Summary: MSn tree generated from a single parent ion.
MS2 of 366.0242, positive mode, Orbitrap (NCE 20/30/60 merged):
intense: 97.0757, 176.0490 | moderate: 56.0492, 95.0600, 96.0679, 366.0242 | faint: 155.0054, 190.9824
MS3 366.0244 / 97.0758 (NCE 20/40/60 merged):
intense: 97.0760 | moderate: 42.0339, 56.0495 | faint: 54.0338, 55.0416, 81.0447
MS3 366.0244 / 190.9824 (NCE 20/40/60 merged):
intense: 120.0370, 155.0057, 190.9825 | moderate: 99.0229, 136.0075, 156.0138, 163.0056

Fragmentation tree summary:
C13H15Cl2FN3O2S+, minus C8H6Cl2FNO2S gives C5H9N2+
C13H15Cl2FN3O2S+, minus C5H9N3O2S gives C8H6Cl2F+
adduct: [M+H]+
formula: C13H14Cl2FN3O2S
smiles: Cc1cnn(C)c1S(=O)(=O)NC(C)c1cc(F)c(Cl)cc1Cl
